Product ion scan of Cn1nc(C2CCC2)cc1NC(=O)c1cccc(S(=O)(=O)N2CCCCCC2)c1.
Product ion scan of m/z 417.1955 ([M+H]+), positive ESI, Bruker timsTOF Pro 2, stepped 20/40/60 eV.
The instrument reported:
large	417.1961 [C21H29N4O3S+]
medium	98.0967 [C6H12N+] / 105.0338 [C7H5O+] / 121.0289 / 168.9961 [C7H5O3S+] / 190.1234 / 266.0851 [C13H16NO3S+] / 389.1644 [C19H25N4O3S+]
small	77.0385 [C6H5+] / 104.0258 [C5H2N3+] / 125.0715 / 153.1031 / 218.1178 / 227.1065 / 255.1367 / 363.1493 [C17H23N4O3S+]
Ion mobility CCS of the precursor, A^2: 213.0
